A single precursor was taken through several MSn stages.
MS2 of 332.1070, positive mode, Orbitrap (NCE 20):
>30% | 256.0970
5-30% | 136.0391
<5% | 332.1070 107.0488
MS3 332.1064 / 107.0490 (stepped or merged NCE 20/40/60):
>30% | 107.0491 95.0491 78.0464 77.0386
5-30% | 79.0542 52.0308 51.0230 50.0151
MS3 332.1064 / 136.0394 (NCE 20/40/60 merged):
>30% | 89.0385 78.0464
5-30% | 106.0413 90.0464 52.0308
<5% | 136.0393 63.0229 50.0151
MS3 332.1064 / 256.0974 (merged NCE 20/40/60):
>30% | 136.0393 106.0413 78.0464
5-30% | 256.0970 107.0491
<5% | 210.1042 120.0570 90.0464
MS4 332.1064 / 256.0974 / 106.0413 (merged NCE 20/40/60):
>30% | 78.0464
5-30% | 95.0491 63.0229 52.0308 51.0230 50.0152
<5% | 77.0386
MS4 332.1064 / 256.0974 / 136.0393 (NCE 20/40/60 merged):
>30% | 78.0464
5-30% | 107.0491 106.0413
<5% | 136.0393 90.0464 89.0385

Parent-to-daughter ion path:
C16H18N3O3S+, minus C9H11N3O2S gives C7H7O+
C16H18N3O3S+, minus C9H12N2OS gives C7H6NO2+
C16H18N3O3S+, minus CH4N2S gives C15H14NO3+, minus C8H8NO2 gives C7H6O+
C16H18N3O3S+, minus CH4N2S gives C15H14NO3+, minus C8H8O gives C7H6NO2+
ADDUCT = [M+H]+
FORMULA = C16H17N3O3S
CLASS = Benzenoids > Benzene and substituted derivatives > Nitrobenzenes
SMILES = N=C(N)SCCc1ccc(OCc2ccc([N+](=O)[O-])cc2)cc1
NAME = 2-[4-[(4-nitrophenyl)methoxy]phenyl]ethyl carbamimidothioate
